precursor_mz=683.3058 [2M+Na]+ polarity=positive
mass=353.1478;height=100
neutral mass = 330.1580
formula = C18H22N2O4
fragments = 353.1478 C18H22N2NaO4+
instrument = Bruker timsTOF Pro 2
collision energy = 20 eV
ccs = 255.8
